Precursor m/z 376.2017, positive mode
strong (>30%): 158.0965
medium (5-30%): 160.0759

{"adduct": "[M+H]+", "formula": "C23H25N3O2", "fragments": "160.0759 C10H10NO+; 158.0965 C11H12N+", "groups": "amide; methoxy; benzene ring; indole", "smiles": "COc1cccc2ccn(CCC(=O)NCCc3cn(C)c4ccccc34)c12", "name": "3-(7-methoxy-1H-indol-1-yl)-N-[2-(1-methyl-1H-indol-3-yl)ethyl]propanamide", "instrument": "Orbitrap ID-X", "collision_energy": "30% (normalized)"}
